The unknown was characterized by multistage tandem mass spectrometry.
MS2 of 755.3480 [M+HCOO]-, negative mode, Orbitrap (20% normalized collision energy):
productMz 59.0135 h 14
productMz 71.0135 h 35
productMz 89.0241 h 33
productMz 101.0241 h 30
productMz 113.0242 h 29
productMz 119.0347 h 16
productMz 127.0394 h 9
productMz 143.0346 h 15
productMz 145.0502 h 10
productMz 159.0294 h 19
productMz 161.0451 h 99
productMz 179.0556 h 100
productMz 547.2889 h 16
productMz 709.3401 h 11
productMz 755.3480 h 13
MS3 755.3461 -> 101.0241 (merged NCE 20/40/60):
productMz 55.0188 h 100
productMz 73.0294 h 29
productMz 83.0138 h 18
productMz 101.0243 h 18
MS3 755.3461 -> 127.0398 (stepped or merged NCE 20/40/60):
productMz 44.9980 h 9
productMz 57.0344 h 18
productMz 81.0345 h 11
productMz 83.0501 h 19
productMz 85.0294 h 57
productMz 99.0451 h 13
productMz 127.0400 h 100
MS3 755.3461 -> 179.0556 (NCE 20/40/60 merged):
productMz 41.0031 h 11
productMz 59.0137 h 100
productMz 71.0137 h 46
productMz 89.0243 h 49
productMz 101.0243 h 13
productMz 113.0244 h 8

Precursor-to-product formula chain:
C37H55O16- -(C33H50O13)-> C4H5O3-
C37H55O16- -(C31H48O13)-> C6H7O3-
C37H55O16- -(C31H44O10)-> C6H11O6-
{"formula": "C36H54O14", "smiles": "C1CC2(C=O)C(CCC3C2CCC2(C)C(C4=CC(=O)OC4)CCC32O)CC1OC1OC(C)C(OC2OC(CO)C(O)C(O)C2O)C(OC)C1O", "name": "Boivinide A", "reported_from": "Strophanthus boivinii, Apocynum cannabinum"}
